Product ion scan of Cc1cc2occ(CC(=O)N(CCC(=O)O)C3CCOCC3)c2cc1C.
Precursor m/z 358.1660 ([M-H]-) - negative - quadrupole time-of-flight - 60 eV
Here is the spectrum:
strong (>30%): 172.098 [C8H14NO3-]
medium (5-30%): 72.047 [C3H6NO-] 100.079 [C5H10NO-] 120.056 157.065 [C11H9O-] 201.080 [C12H11NO2-]
CCS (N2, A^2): 194.6
